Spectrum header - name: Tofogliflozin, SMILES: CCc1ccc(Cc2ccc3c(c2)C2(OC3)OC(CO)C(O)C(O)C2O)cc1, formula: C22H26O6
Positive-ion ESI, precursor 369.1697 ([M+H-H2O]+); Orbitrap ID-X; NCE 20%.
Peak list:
119.085:100 237.127:31 291.138:26 351.159:22
